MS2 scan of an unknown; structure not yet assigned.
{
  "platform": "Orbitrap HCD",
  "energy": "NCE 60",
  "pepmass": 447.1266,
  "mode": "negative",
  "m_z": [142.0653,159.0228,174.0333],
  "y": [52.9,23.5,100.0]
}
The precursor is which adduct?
[M+Cl]-
Q: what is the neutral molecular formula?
C21H24N4O3S
Ring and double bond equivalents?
12
Detected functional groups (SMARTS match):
amide; sulfonamide; benzene ring; piperidine; imidazole
Candidate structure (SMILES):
CCn1cnc(S(=O)(=O)N2CCC(C(=O)Nc3cccc4ccccc34)CC2)c1
Any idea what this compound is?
1-[(1-ETHYL-1H-IMIDAZOL-4-YL)SULFONYL]-N-(NAPHTHALEN-1-YL)PIPERIDINE-4-CARBOXAMIDE
